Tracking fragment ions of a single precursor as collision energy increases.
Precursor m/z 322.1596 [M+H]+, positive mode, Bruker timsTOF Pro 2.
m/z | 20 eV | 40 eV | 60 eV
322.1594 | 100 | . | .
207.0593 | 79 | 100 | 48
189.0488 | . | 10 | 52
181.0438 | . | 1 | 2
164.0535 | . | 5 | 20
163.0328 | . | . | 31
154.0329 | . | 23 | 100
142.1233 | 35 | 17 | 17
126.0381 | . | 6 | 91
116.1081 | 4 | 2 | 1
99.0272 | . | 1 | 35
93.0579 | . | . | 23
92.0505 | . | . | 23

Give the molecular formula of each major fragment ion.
207.0593 C10H11N2OS+; 189.0488 C10H9N2S+; 163.0328 C8H7N2S+; 142.1233 C8H16NO+; 93.0579 C6H7N+; 92.0505 C6H6N+
What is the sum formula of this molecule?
C16H23N3O2S
Propose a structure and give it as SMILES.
CCC1CN(C(C)c2nc3sc(C)c(C)c3c(=O)[nH]2)CCO1
Name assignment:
2-[1-(2-ethylmorpholin-4-yl)ethyl]-5,6-dimethyl-3H,4H-thieno[2,3-d]pyrimidin-4-one
